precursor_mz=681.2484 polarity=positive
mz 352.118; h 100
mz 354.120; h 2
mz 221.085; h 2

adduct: [2M+Na]+
formula: C16H16FN5O2
smiles: O=C1CC(C(=O)NCCNc2cnccn2)c2ccc(F)cc2N1
instrument: Bruker timsTOF Pro 2
collision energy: 20/40/60 eV combined
ccs: 236.7
